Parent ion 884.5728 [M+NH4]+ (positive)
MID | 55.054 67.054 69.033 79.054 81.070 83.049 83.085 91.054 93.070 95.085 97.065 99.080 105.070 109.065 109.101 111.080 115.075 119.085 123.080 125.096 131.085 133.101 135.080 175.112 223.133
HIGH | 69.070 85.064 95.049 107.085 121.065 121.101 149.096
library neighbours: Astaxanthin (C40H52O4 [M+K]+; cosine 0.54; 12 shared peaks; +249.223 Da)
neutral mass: 866.5392
formula: C47H78O14
precursor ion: C47H82NO14+
diagnostic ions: 69.070 = prenyl cation
smiles: COC1CCC(OC2CC(C3(C)CCC4(CC(O)C(C)C(C(C)C=C(C)C(=O)C(C)CC(C)C(=O)O)O4)O3)OC3(OC(C4OC(O)(CO)C(C)CC4C)CC3C)C2C)OC1C
name: Dianemycin
reported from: Streptomyces bingchenggensis, Streptomyces nanchangensis and 1 more
instrument: Orbitrap ID-X
collision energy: NCE 60%
